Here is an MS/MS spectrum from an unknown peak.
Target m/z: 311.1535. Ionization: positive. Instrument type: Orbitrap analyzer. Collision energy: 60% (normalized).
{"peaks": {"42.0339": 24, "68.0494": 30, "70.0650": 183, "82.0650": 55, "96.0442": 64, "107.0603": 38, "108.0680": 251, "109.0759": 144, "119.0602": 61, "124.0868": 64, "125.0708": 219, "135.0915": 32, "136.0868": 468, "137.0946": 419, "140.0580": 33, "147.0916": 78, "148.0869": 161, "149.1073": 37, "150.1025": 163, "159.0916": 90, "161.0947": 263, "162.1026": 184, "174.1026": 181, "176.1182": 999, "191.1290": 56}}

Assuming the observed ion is [M+H]+, M is 311.1535 - 1.0073 = 310.1462 Da.
Searched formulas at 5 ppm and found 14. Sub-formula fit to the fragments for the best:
C14H22N4O2S -0.4 ppm, 100%
C12H16F2N8 -1.2 ppm, 93%
C11H20F2N4O4 +3.1 ppm, 35%
C11H23FN4O3S -4.1 ppm, 35%
C9H17F3N8O -4.9 ppm, 88%
Fragment-based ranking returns C14H22N4O2S; error = -0.4 ppm, RDBE = 6.
Fragment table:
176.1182 C10H14N3+, loss of C4H9NO2S
162.1026 C9H12N3+, loss of C5H11NO2S
161.0947 C9H11N3+, loss of C5H12NO2S
137.0946 C7H11N3+, loss of C7H12NO2S
136.0868 C7H10N3+, loss of C7H13NO2S
108.0680 C6H8N2+, loss of C8H15N2O2S
70.0650 C4H8N+, loss of C10H15N3O2S; pyrrolinium (proline/pyrrolidine immonium)
Explained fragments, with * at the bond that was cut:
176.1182 *C1CCN(c2nc(C)cc(C)n2)C1
108.0680 *c1nc(C)cc(C)n1
70.0650 *C1CCN(*)C1
Conclusion: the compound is C1CC(N(C)S(=O)(=O)C2CC2)CN1c1nc(C)cc(C)n1, formula C14H22N4O2S.
